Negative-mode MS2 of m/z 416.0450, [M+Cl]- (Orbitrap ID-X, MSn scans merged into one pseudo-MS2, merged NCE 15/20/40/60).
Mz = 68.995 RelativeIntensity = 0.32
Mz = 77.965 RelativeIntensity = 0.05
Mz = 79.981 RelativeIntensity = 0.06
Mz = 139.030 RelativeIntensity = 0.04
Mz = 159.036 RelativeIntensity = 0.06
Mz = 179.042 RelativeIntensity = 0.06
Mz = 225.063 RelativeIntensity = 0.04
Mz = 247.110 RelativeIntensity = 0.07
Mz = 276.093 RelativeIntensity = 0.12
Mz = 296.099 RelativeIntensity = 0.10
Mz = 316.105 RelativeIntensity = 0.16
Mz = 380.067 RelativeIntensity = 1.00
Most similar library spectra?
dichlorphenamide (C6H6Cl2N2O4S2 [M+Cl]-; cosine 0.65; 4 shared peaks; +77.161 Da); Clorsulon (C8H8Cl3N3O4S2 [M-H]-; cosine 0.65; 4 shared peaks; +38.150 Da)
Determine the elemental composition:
C17H14F3N3O2S
Precursor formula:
C17H14ClF3N3O2S-
Degree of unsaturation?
11
Class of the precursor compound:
Pyrazoles
Annotated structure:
Cc1ccc(-c2cc(C(F)(F)F)nn2-c2ccc(S(N)(=O)=O)cc2)cc1
Substance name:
celecoxib
